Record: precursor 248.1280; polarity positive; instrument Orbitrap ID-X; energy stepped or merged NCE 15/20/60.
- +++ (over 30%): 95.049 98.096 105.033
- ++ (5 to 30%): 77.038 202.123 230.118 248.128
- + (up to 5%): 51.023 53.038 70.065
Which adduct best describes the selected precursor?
[M+H]+
Neutral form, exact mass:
247.1208
Formula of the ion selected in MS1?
C14H18NO3+
Give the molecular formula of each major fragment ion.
202.123 C13H16NO+, 105.033 C7H5O+, 98.096 C6H12N+, 95.049 C6H7O+, 77.038 C6H5+
Assignment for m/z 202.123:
C13H16NO+
Precursor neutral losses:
CH2O2 (formic acid (or H2O + CO)) to 202.123
Anything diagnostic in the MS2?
105.033 = benzoyl, 77.038 = phenyl
Give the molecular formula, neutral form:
C14H17NO3
Hydrogen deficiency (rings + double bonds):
7
Contained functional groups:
carboxylic acid, amide, benzene ring, piperidine
Elucidated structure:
CC1(C(=O)O)CCCCN1C(=O)c1ccccc1
